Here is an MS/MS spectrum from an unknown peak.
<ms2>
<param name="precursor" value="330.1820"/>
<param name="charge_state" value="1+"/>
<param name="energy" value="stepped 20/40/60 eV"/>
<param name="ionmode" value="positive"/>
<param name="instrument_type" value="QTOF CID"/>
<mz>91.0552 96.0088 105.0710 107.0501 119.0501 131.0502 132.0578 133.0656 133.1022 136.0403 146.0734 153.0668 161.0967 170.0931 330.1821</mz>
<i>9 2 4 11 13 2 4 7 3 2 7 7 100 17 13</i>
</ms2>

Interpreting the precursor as [M+H]+ gives M = 330.1820 - 1.0073, i.e. 329.1747 Da.
Candidates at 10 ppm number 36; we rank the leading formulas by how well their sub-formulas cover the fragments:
C18H23N3O3 +2.4 ppm, 100%
C12H24N7O2P +5.5 ppm, 100%
C11H20FN9O2 +7.1 ppm, 100%
Fragment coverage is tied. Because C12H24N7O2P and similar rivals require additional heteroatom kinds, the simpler C18H23N3O3 is chosen (+2.4 ppm; RDBE 9).
Assigned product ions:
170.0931 C7H12N3O2+, loss of C11H12O
161.0967 C11H13O+, loss of C7H11N3O2
119.0501 C8H7O+, loss of C10H17N3O2
107.0501 C7H7O+, loss of C11H17N3O2
91.0552 C7H7+, loss of C11H17N3O3; benzyl/tropylium
The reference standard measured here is 3-(2-aminopropan-2-yl)-N-(2,2-dimethyl-3,4-dihydro-2H-1-benzopyran-4-yl)-1,2-oxazole-4-carboxamide, C18H23N3O3, CC1(C)CC(NC(=O)c2conc2C(C)(C)N)c2ccccc2O1.
